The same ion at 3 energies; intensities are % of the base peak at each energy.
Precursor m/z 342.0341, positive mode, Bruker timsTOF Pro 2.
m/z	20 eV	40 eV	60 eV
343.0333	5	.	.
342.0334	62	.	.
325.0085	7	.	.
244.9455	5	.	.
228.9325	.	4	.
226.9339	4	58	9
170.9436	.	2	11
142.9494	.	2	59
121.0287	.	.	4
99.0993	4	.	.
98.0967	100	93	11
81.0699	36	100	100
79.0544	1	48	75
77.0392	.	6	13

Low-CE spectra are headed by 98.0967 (C6H12N+); high-CE spectra are headed by 81.0699 (C6H9+).
1. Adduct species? [M+H]+
2. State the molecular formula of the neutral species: C14H16BrNO4
3. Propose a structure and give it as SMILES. C(=O)(O)c1cc(Br)cc(C(=O)NCC2CCCC2O)c1
4. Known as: 3-bromo-5-({[(1S,2S)-2-hydroxycyclopentyl]methyl}carbamoyl)benzoic acid
